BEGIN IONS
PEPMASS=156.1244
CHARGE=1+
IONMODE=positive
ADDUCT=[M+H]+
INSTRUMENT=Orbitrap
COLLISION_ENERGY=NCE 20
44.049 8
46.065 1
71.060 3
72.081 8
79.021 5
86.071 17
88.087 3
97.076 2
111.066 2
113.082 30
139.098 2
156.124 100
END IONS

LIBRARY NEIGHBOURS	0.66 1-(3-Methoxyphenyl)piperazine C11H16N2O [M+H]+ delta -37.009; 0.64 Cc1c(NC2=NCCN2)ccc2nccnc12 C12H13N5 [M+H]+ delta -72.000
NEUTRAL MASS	155.1171
FORMULA	C6H13N5
RDBE	3
SMILES	CC1N=C(N)NC(N(C)C)=N1
